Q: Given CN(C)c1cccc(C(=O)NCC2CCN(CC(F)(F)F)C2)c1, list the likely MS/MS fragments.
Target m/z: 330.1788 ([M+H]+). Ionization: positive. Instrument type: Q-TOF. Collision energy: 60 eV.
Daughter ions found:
STRONG, >30% | 120.082, 105.058, 77.040
MEDIUM, 5-30% | 148.077, 119.073, 118.066, 104.051, 103.055, 93.068, 91.055, 80.053, 79.056
WEAK, <5% | 94.066
Ion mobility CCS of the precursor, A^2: 174.4
